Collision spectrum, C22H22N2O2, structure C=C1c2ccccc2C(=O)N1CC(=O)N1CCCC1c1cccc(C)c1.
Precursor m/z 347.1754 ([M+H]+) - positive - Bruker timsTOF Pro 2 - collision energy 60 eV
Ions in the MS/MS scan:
ABUNDANT, above 30% of base peak: m/z 103.055; 158.061
LESS ABUNDANT, 5-30%: m/z 77.039; 101.039; 105.070; 129.034; 130.029; 131.050
LOW ABUNDANCE, below 5%: m/z 91.054; 102.034; 115.055; 117.070; 128.056; 145.101
CCS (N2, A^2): 180.9
